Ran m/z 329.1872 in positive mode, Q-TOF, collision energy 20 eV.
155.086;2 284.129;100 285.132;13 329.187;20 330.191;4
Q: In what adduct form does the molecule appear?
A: [M+H]+
Q: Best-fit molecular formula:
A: C19H24N2O3
Q: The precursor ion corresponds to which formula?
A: C19H25N2O3+
Q: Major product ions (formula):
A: 284.129 C17H18NO3+
Q: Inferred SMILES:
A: CC(C(=O)N(CCN(C)C)CC(=O)O)c1ccc2ccccc2c1
